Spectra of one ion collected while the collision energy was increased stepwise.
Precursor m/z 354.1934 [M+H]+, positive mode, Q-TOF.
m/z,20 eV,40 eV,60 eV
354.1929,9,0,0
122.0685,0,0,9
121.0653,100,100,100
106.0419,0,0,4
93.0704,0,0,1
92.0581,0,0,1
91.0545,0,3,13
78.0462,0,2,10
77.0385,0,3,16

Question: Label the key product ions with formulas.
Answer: 121.0653 C8H9O+, 91.0545 C7H7+, 78.0462 C6H6+, 77.0385 C6H5+
Question: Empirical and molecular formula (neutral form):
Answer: C19H23N5O2
Question: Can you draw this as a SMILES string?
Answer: COc1ccc(Cn2ccc(NC(=O)N3CCC(C)(C#N)CC3)n2)cc1
